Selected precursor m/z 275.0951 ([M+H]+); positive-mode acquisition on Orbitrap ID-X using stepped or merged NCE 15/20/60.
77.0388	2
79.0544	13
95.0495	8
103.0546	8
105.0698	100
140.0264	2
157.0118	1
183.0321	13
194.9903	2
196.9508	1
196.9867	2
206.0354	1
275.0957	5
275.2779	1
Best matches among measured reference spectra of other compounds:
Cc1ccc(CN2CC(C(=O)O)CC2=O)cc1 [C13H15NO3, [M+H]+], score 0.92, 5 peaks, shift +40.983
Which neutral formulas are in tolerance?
C8H14F4N4S (+1.1 ppm), C12H18O5S (+1.2 ppm), C15H15ClN2O (+1.9 ppm); 16 CHNOPSFCl formulas within 5 ppm
Elemental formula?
C15H15ClN2O
What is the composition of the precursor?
C15H16ClN2O+
Note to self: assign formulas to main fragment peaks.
183.0321 C8H8ClN2O+, 105.0698 C8H9+, 79.0544 C6H7+
What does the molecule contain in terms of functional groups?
amide; aniline nitrogen; benzene ring; aryl chloride
Which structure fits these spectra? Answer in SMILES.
c1(Cl)ccc(C(N)=O)cc1NCc1ccccc1C
